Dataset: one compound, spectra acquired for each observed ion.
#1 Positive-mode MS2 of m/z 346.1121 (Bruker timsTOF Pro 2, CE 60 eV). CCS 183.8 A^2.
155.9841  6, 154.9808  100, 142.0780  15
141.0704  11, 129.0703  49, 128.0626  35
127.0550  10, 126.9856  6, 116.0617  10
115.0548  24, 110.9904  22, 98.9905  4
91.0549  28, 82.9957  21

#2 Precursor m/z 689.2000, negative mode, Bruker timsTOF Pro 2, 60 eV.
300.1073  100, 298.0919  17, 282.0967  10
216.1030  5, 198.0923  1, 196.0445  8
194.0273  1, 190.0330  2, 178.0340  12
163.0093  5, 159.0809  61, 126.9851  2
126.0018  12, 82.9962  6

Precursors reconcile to 345.1048 from 346.1121 as [M+H]+, 345.1036 from 689.2000 as [2M-H]-.
{"formula": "C18H19NO4S", "fragments": "from the [2M-H]- precursor, 300.1073 C17H18NO2S-; 298.0919 C17H16NO2S-; 178.0340 C9H8NOS-; 159.0809 C11H11O-; 126.0018 C5H4NOS-", "name": "rac-4-({[(1R,2R)-1-(hydroxymethyl)-2-phenylcyclobutyl]methyl}carbamoyl)thiophene-2-carboxylic acid", "smiles": "C1(c2ccccc2)CCC1(CO)CNC(=O)c1csc(C(=O)O)c1"}
